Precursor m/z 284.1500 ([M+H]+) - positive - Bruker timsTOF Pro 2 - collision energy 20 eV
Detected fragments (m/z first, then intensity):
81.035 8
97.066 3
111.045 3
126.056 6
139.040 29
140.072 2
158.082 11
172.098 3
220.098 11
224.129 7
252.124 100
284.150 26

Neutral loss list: CH4O (methanol) to 252.124
Give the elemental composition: C14H21NO5
Present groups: amide; methoxy; pyrrolidine; furan
Proposed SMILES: COCc1ccc(C(=O)N2CC(OC)CC2COC)o1
